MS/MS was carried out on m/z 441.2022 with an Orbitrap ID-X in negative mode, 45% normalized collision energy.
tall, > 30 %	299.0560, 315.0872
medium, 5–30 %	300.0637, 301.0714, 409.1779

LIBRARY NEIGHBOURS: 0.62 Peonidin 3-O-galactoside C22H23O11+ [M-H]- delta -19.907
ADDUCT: [M-H]-
FORMULA: C25H26N6O2
GROUPS: methoxy; tertiary amine; aniline nitrogen; urea; benzene ring; pyrrolidine; pyrimidine
SMILES: C#Cc1cccc(Nc2ncnc3cc(OC)c(NC(=O)N4CC5CCN(C)C5C4)cc23)c1
NAME: Theliatinib
